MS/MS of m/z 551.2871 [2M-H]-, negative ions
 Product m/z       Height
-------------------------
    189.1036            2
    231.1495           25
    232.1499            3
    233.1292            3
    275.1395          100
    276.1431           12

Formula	C15H20N2O3
Fragments	275.1395 C15H19N2O3-, 231.1495 C14H19N2O-
Name	2-(5-acetamido-1,2,3,4-tetrahydroisoquinolin-2-yl)butanoic acid
Smiles	c1ccc(NC(C)=O)c2c1CN(C(CC)C(=O)O)CC2
Instrument	Bruker timsTOF Pro 2
Collision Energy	40 eV
Ccs	237.4
